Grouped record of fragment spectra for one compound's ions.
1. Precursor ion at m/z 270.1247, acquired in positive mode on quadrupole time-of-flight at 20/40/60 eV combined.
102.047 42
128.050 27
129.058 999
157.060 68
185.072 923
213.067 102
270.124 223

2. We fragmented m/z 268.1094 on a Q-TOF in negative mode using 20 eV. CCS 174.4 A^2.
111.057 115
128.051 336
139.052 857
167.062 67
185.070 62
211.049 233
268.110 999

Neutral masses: 269.1174 from 270.1247 as [M+H]+, 269.1167 from 268.1094 as [M-H]-.
1. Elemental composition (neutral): C15H15N3O2
2. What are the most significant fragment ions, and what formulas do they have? from the [M-H]- precursor, 167.062 C11H7N2-; 139.052 C6H7N2O2-; 128.051 C9H6N-; 111.057 C5H7N2O-
3. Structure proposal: C=CCNC(=O)CNC(=O)c1ccnc2ccccc12
